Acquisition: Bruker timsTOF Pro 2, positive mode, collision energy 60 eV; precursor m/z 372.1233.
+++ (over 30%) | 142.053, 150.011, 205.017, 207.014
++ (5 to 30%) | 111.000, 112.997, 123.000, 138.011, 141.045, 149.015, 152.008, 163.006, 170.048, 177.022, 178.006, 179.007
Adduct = [M+H]+
Formula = C18H18ClN5O2
Fragments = 205.017 C10H6ClN2O+; 177.022 C9H6ClN2+; 142.053 C9H6N2+; 141.045 C9H5N2+; 111.000 C6H4Cl+
Smiles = O=C(c1cnn(-c2ccc(Cl)cc2)c1)N1CCN(Cc2ccon2)CC1
